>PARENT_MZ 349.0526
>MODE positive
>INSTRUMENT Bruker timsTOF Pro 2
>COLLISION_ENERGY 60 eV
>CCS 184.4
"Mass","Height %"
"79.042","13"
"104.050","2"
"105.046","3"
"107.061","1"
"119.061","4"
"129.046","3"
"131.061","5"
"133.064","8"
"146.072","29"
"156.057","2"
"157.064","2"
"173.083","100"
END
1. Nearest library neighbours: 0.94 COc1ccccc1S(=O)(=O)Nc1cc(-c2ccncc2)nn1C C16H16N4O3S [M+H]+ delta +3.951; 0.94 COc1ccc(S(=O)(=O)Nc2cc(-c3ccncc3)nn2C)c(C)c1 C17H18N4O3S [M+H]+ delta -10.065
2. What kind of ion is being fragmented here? [M+H]+
3. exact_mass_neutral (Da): 348.0448
4. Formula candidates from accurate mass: C15H13ClN4O2S (+1.6 ppm), C10H5FN10O4 (-7.5 ppm), C13H6F2N6O4 (+10.0 ppm); 134 CHNOPSFCl formulas within 10 ppm
5. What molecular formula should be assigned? C15H13ClN4O2S
6. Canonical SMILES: Cn1nc(-c2ccncc2)cc1NS(=O)(=O)c1ccc(Cl)cc1
